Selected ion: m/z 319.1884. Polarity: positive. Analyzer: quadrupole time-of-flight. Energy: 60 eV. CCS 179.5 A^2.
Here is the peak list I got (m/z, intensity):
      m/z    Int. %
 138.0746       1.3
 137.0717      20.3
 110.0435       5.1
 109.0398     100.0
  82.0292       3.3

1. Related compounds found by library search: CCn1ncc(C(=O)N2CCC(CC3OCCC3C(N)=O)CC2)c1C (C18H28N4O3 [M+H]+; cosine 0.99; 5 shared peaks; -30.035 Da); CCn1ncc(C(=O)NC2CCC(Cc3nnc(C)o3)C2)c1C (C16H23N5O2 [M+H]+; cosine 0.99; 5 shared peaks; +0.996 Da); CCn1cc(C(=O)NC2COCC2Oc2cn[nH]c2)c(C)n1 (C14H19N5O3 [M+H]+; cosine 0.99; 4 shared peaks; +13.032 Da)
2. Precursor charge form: [M+H]+
3. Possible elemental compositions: C17H25F3O2 (+1.4 ppm), C15H22N6O2 (+2.2 ppm), C9H24F2N6O4 (-5.0 ppm); 26 CHNOPSFCl formulas within 10 ppm
4. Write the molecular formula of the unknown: C15H22N6O2
5. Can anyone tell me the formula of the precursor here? C15H23N6O2+
6. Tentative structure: CCn1cc(C(=O)NCC2CCC(c3nc(C)n[nH]3)O2)c(C)n1
7. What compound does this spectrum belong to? 1-ethyl-3-methyl-N-{[(2R,5S)-5-(3-methyl-1H-1,2,4-triazol-5-yl)oxolan-2-yl]methyl}-1H-pyrazole-4-carboxamide
